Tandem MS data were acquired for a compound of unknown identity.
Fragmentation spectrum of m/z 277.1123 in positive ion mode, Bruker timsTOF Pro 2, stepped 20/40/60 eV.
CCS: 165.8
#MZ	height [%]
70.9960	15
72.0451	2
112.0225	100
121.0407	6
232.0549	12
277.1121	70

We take [M+H]+, so the intact neutral weighs 277.1123 - 1.0073 = 276.1050 Da.
formula_candidates=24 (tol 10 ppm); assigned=C13H16N4OS; error=+2.0 ppm; rdbe=8
Working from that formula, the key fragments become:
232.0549 C11H10N3OS+, loss of dimethylamine or ethylamine (C2H7N)
121.0407 C6H5N2O+, loss of C7H12N2S
112.0225 C5H6NS+, loss of C8H11N3O
Substructures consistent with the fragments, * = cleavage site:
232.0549 *C(=O)c1ccc(NCc2csc(C)n2)nc1
121.0407 *Nc1ccc(C(*)=O)cn1
112.0225 *Cc1csc(C)n1
Compound: N,N-dimethyl-6-{[(2-methyl-1,3-thiazol-4-yl)methyl]amino}pyridine-3-carboxamide. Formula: C13H16N4OS. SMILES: Cc1nc(CNc2ccc(C(=O)N(C)C)cn2)cs1.
